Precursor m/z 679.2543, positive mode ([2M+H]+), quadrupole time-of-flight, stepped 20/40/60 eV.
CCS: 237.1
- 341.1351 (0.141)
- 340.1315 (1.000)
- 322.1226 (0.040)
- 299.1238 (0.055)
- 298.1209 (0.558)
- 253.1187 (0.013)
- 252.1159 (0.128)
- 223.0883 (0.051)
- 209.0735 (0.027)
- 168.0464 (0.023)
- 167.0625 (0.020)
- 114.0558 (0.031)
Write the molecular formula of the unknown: C15H18FN3O5
Major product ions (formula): 114.0558 C5H8NO2+
Count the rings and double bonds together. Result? 8
Candidate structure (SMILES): CC(=O)N(CC(=O)O)CC1CN(C(=O)c2cncc(F)c2)CCO1
